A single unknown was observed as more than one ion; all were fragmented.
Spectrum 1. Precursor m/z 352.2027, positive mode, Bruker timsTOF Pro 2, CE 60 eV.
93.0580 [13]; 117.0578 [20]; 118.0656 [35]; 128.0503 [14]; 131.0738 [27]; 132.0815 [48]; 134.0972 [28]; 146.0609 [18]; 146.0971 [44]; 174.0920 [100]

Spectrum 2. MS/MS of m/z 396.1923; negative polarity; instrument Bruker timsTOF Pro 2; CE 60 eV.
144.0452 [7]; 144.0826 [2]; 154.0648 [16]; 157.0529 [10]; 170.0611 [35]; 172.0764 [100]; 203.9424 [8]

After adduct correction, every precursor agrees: 351.1954 from 352.2027 as [M+H]+; 351.1941 from 396.1923 as [M+HCOO]-.
Q: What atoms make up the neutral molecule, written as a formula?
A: C21H25N3O2
Q: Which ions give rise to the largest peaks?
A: from the [M+HCOO]- precursor, 172.0764 C11H10NO-; 170.0611 C11H8NO-; 157.0529 C10H7NO-; 154.0648 C11H8N-; 144.0452 C9H6NO-
Q: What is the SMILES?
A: CCCC(C(=O)NC(C)c1ccc2c(c1)CCC(=O)N2)c1ccccn1
